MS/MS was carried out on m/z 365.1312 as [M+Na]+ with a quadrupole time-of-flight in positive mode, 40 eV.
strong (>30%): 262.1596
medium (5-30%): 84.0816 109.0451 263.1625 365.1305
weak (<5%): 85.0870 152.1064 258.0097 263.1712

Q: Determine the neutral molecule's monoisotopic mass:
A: 342.1413
Q: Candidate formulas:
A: C16H21ClF2N4 (-0.9 ppm), C16H23FN2O3S (+1.9 ppm), C19H19F5 (+3.8 ppm), C14H27ClO7 (-7.5 ppm), C14H22F4N2OS (+9.0 ppm); 65 CHNOPSFCl formulas within 10 ppm
Q: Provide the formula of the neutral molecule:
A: C16H23FN2O3S
Q: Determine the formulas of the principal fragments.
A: 262.1596 C16H21FNO+, 109.0451 C7H6F+, 84.0816 C5H10N+
Q: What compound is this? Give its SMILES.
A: N1(C(=O)CC(C)Cc2cccc(F)c2)CCCC1CS(N)(=O)=O
